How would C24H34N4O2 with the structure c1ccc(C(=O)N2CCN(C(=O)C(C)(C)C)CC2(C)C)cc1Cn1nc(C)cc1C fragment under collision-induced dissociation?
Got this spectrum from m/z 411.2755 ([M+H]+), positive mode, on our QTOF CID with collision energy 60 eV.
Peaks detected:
213.103:22[C13H13N2O+] 185.109:34[C12H13N2+] 170.085:9[C11H10N2+] 162.093:4[C10H12NO+] 160.077:100[C10H10NO+] 144.082:7[C10H10N+] 143.074:4[C10H9N+] 119.050:23[C8H7O+] 118.042:5 109.077:6[C6H9N2+] 91.055:21[C7H7+] 89.039:7[C7H5+]
CCS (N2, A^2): 196.4
